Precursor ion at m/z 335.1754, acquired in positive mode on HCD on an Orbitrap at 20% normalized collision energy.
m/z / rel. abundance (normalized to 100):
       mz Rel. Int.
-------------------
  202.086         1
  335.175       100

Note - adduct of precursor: [M+H]+
If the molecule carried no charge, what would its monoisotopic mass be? 334.1681
Empirical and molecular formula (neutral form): C21H22N2O2
Ion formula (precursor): C21H23N2O2+
Moieties: benzene ring
Structure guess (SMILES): c1ccc(CC2COC(CC3=NC(Cc4ccccc4)CO3)=N2)cc1
